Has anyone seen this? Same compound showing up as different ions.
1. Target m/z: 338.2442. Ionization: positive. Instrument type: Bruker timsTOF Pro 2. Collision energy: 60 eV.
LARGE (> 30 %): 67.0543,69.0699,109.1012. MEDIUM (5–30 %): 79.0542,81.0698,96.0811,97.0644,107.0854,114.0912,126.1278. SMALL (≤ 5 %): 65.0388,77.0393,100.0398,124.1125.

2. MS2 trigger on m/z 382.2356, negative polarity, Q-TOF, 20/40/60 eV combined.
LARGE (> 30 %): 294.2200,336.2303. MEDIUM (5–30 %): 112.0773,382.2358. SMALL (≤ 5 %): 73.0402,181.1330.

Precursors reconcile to 337.2369 from 338.2442 as [M+H]+, 337.2374 from 382.2356 as [M+HCOO]-.
formula	C18H31N3O3
fragments	from the [M+HCOO]- precursor, 336.2303 C18H30N3O3-, 294.2200 C16H28N3O2-, 112.0773 C6H10NO-, 73.0402 C2H5N2O-
name	1-methyl-N-{[(1r,4r)-4-[(2-acetamidoacetamido)methyl]cyclohexyl]methyl}cyclobutane-1-carboxamide
smiles	C(NC(C)=O)C(=O)NCC1CCC(CNC(=O)C2(C)CCC2)CC1
